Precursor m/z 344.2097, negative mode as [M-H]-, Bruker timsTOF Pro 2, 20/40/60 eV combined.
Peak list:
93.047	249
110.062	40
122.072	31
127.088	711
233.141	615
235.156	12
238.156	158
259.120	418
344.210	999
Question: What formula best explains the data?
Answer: C18H27N5O2
Question: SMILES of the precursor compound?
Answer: O=C(NC1CCCC1)N1CCCC(C(=O)N2CCc3[nH]ncc3C2)C1
